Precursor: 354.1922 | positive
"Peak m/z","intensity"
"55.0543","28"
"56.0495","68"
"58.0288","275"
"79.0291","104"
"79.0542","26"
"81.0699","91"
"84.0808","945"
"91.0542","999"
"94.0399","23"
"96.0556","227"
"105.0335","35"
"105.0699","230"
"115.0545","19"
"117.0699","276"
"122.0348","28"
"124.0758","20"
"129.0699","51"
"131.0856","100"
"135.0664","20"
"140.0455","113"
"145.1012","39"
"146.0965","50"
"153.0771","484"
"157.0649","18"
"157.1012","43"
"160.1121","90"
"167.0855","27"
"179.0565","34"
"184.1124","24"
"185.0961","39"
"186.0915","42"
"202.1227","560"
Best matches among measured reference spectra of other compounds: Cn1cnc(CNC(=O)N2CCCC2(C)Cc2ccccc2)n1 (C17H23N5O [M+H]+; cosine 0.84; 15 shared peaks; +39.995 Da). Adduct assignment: [M+H]+. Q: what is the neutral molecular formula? C19H23N5O2. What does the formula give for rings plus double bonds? 11. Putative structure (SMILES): CNC(=O)c1ccc(NC(=O)N2CCCC2(C)Cc2ccccc2)nn1. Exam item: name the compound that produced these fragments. 6-[(2-benzyl-2-methylpyrrolidine-1-carbonyl)amino]-N-methylpyridazine-3-carboxamide. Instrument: Orbitrap ID-X. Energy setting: NCE 60.
